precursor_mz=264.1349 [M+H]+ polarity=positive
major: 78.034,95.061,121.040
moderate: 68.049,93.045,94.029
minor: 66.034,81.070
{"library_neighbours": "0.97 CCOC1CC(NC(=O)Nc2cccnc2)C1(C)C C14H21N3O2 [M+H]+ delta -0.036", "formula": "C13H17N3O3", "precursor_ion": "C13H18N3O3+", "smiles": "O=C(Nc1cccnc1)NC1CCC(C(=O)O)CC1", "instrument": "Bruker timsTOF Pro 2", "collision_energy": "60 eV", "ccs": "171.1"}
